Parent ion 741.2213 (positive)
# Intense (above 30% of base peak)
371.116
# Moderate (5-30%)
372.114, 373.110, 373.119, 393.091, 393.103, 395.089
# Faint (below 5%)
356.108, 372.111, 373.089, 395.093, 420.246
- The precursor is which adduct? [2M+H]+
- Which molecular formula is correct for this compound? C20H19ClN2O3
- MS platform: Bruker timsTOF Pro 2
- Which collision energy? 20 eV
